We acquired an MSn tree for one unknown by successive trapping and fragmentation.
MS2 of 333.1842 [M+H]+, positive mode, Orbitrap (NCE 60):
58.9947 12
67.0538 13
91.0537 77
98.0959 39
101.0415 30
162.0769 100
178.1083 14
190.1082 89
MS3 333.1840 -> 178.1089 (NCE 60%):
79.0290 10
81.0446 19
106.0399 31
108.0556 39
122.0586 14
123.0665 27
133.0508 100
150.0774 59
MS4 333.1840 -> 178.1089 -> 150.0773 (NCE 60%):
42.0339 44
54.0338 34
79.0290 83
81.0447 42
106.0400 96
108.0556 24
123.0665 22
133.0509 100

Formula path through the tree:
C16H25N6S+ -(C8H13NS)-> C8H12N5+ -(C2H4)-> C6H8N5+
{"formula": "C16H24N6S", "smiles": "Cn1cnc2c(N3CCCN(C4CCSCC4)CC3)ncnc21"}
